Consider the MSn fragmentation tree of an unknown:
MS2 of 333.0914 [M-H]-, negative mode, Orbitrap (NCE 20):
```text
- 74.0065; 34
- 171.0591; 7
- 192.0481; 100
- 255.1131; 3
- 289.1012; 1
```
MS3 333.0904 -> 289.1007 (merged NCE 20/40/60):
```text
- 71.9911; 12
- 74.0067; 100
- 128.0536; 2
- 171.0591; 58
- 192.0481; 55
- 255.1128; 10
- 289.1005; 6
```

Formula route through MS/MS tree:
C16H17N2O4S- -(CO2)-> C15H17N2O2S-
Q: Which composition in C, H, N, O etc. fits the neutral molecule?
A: C16H18N2O4S
Q: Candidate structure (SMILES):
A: CC1(C)SC2C(NC(=O)Cc3ccccc3)C(=O)N2C1C(=O)O
Q: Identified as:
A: penicillin g
